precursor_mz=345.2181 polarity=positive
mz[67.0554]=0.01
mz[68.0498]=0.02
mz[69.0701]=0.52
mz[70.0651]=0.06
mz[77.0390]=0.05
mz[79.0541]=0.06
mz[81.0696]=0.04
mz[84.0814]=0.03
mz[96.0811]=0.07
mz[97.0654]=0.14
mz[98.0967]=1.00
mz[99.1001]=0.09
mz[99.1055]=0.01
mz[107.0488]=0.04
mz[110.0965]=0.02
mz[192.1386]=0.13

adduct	[M+H]+
formula	C20H28N2O3
fragments	98.0967 C6H12N+, 97.0654 C6H9O+, 69.0701 C5H9+
diagnostic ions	84.0814 = tetrahydropyridinium (piperidine type), 77.0390 = phenyl
groups	amide, benzene ring, piperidine
smiles	O=C(NCC(=O)N1CCC(COc2ccccc2)CC1)C1CCCC1
instrument	Bruker timsTOF Pro 2
collision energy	60 eV
ccs	190.5
